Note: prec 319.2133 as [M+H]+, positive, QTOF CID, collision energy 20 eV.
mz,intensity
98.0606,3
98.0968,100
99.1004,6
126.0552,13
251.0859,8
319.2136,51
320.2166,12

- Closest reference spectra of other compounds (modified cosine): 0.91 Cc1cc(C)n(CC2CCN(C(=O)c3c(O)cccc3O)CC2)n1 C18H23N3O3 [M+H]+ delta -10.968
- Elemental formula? C17H26N4O2
- Peak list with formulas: 98.0968 C6H12N+; 98.0606 C5H8NO+
- Common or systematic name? 1-(4-cyclopropyl-1,3-oxazole-5-carbonyl)-4-(1-methylpiperidin-3-yl)piperazine
- Translate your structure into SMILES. CN1CCCC(N2CCN(C(=O)c3ocnc3C3CC3)CC2)C1
